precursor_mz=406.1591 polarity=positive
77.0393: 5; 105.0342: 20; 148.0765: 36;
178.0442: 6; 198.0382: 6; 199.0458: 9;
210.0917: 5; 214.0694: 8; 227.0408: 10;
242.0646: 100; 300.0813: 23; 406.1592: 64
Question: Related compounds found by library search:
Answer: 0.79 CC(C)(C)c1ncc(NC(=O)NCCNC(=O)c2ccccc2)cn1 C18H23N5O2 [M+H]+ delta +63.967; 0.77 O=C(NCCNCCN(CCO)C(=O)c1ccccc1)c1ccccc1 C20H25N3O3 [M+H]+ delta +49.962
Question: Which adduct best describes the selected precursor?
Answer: [M+H]+
Question: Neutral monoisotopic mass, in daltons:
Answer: 405.1511
Question: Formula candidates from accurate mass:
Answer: C16H28F4NO2PS (+0.9 ppm), C23H23N3O2S (+1.8 ppm), C15H27F4N3OS2 (-3.3 ppm), C18H24ClN7S (+3.9 ppm); 136 CHNOPSFCl formulas within 10 ppm
Question: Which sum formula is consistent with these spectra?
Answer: C23H23N3O2S
Question: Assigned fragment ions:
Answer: 242.0646 C14H12NOS+; 227.0408 C13H9NOS+; 199.0458 C12H9NS+; 148.0765 C9H10NO+; 105.0342 C7H5O+
Question: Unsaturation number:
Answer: 14
Question: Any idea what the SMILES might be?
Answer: Cc1ccc(C)c(Sc2ncccc2C(=O)NCCNC(=O)c2ccccc2)c1
Question: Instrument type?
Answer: Bruker timsTOF Pro 2
Question: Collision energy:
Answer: stepped 20/40/60 eV
Question: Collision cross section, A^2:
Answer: 203.5
